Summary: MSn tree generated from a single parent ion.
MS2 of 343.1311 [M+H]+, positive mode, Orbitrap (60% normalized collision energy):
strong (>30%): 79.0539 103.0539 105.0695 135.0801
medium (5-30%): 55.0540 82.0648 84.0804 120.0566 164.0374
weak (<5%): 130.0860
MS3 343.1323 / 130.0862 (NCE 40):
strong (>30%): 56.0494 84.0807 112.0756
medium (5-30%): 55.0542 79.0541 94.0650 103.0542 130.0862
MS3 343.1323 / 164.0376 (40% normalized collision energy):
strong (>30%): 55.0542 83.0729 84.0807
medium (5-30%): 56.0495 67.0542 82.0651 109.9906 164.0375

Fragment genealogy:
C15H23N2O5S+, minus C9H11NO3S gives C6H12NO2+
C15H23N2O5S+, minus C10H13NO2 gives C5H10NO3S+
1. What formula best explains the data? C15H22N2O5S
2. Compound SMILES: COc1cccc(CCNS(=O)(=O)N2CCC(C(=O)O)CC2)c1
3. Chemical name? 1-{[2-(3-methoxyphenyl)ethyl]sulfamoyl}piperidine-4-carboxylic acid
